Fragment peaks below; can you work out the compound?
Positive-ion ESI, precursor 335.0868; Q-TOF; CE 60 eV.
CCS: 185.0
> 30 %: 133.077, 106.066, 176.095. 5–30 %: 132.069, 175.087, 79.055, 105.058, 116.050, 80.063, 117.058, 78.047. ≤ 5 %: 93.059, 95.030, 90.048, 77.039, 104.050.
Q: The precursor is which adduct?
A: [M+H]+
Q: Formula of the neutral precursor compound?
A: C16H15FN2O3S
Q: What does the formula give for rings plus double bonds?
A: 10
Q: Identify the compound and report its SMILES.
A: CC(=O)N1Cc2ccc(NS(=O)(=O)c3ccc(F)cc3)cc2C1
